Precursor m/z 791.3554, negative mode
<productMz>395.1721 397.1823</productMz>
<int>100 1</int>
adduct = [2M-H]-
neutral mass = 396.1798
formula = C21H24N4O4
instrument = Bruker timsTOF Pro 2
collision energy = 20 eV
ccs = 258.6
